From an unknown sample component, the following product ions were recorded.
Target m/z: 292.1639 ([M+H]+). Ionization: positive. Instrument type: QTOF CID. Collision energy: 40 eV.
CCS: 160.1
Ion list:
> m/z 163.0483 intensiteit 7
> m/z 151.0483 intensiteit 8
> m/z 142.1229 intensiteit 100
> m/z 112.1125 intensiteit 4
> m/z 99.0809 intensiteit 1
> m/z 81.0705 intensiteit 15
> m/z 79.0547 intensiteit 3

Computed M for [M+H]+: 292.1639 - 1.0073 = 291.1566
15 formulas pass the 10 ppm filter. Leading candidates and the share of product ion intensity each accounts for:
C13H20F3N3O +2.7 ppm, 100%
C11H17N9O +3.5 ppm, 100%
C15H21N3O3 -5.7 ppm, 89%
C10H21N5O5 +8.1 ppm, 100%
No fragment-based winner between C13H20F3N3O and C11H17N9O; C13H20F3N3O is assigned (+2.7 ppm, RDBE 4).
With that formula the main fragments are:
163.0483 C6H6F3N2+, loss of C7H15NO
151.0483 C5H6F3N2+, loss of C8H15NO
142.1229 C8H16NO+, loss of C5H5F3N2
112.1125 C7H14N+, loss of C6H7F3N2O
81.0705 C6H9+, loss of C7H12F3N3O
Parts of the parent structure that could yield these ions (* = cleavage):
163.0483 *Cc1nccn1CC(F)(F)F
151.0483 *c1nccn1CC(F)(F)F
142.1229 *CN(C)C1CCCCC1O
112.1125 *C1CCCCC1N(*)C
The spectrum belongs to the C13H20F3N3O compound CN(Cc1nccn1CC(F)(F)F)C1CCCCC1O.
